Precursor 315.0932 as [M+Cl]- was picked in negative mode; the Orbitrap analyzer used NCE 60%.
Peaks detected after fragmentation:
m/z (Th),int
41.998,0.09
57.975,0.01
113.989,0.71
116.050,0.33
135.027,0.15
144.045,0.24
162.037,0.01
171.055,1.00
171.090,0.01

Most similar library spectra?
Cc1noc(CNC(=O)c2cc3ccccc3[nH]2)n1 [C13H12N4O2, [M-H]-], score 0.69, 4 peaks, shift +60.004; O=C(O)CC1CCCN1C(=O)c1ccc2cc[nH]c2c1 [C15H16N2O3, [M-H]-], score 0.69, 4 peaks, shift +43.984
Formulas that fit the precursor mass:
C9H21ClN6S (+0.4 ppm), C14H20N2O2S (-2.7 ppm), C16H21ClO2 (+2.8 ppm), C7H17FN8OS (+2.8 ppm), C14H17F5 (-4.4 ppm); 10 CHNOPSFCl formulas within 5 ppm
Assigned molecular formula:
C14H20N2O2S
Product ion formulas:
144.045 C9H6NO-, 116.050 C8H6N-, 113.989 C3H2N2OS-
Are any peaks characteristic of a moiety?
41.998 = cyanate
Anyone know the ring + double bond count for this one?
6
Molecular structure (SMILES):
CC(C)(C)OC(=O)NC(Cc1ccccc1)C(N)=S
